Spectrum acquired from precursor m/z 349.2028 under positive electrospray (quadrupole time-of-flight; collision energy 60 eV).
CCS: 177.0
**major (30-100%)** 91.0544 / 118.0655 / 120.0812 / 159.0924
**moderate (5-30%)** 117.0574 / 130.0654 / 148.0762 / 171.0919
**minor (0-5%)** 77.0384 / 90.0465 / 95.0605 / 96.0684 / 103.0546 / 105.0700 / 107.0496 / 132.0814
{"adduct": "[M+H]+", "precursor_ion": "C21H25N4O+", "formula": "C21H24N4O", "rdbe": "12", "smiles": "CNC(=O)c1ccc(CN(C)Cc2cnc(C)n2-c2ccccc2)cc1", "name": "N-methyl-4-({methyl[(2-methyl-1-phenyl-1H-imidazol-5-yl)methyl]amino}methyl)benzamide"}
